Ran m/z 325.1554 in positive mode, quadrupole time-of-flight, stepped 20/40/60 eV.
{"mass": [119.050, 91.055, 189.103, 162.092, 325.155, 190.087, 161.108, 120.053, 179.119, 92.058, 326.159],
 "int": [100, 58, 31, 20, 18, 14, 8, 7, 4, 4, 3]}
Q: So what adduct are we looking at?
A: [M+H]+
Q: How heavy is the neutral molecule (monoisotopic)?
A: 324.1474
Q: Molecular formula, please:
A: C19H20N2O3
Q: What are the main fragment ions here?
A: 190.087 C11H12NO2+, 189.103 C11H13N2O+, 179.119 C10H15N2O+, 162.092 C10H12NO+, 161.108 C10H13N2+, 119.050 C8H7O+, 91.055 C7H7+
Q: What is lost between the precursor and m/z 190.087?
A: C8H9NO
Q: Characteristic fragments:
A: 91.055 = benzyl/tropylium
Q: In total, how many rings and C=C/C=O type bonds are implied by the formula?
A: 11
Q: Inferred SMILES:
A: Cc1cccc(C(=O)NCCNC(=O)C2COc3ccccc32)c1
